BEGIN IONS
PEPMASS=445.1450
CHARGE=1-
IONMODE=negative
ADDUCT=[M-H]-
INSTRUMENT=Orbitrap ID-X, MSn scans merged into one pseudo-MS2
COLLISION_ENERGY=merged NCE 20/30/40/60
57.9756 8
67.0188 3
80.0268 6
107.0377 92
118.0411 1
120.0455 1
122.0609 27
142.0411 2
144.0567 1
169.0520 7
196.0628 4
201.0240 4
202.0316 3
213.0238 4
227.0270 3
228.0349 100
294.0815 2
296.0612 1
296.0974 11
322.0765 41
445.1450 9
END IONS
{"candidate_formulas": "C23H22N6O2S (-0.5 ppm), C18H22F4N6OS (+2.4 ppm), C21H28ClFO7 (+3.4 ppm), C13H29ClFN8O2PS (-4.8 ppm); 128 CHNOPSFCl formulas within 5 ppm", "formula": "C23H22N6O2S", "smiles": "COc1cccc(NC(=O)C2CCN(c3nc4ccc(-c5cncnc5)nc4s3)CC2)c1", "name": "N-(3-METHOXYPHENYL)-1-[5-(PYRIMIDIN-5-YL)-[1,3]THIAZOLO[5,4-B]PYRIDIN-2-YL]PIPERIDINE-4-CARBOXAMIDE"}
